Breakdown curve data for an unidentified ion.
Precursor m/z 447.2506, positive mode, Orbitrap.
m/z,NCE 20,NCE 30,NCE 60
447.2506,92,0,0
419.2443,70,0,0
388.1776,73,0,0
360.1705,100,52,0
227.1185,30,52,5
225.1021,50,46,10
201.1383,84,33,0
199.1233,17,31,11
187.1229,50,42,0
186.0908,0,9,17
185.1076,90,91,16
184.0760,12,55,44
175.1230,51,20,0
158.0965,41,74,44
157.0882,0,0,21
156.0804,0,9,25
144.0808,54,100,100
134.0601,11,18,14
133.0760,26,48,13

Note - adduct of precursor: [M+H]+
Major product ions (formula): 388.1776 C22H22N5O2+, 185.1076 C12H13N2+, 175.1230 C11H15N2+, 158.0965 C11H12N+, 157.0882 C11H11N+, 156.0804 C11H10N+, 144.0808 C10H10N+, 134.0601 C8H8NO+
What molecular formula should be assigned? C25H30N6O2
Please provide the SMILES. Cc1cc(C(=O)NC(C)C)ccc1NC(=O)c1nnn(-c2cccc3c2CCN(C)C3)c1C
